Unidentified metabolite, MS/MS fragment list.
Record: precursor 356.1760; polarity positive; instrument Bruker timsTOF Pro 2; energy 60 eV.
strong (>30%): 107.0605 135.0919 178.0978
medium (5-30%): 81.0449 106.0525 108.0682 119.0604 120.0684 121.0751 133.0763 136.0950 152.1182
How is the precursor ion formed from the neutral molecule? [M+H]+
What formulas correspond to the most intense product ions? 178.0978 C9H12N3O+, 135.0919 C8H11N2+, 107.0605 C6H7N2+
Any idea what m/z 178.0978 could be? C9H12N3O+
Identify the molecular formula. C15H25N5O3S
Contained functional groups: sulfonamide; urea; piperidine; pyrrolidine; imidazole
Output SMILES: N(CC1CCN(S(C)(=O)=O)C1)C(=O)N1CCC(c2ncc[nH]2)CC1
Compound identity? 4-(1H-imidazol-2-yl)-N-[(1-methanesulfonylpyrrolidin-3-yl)methyl]piperidine-1-carboxamide
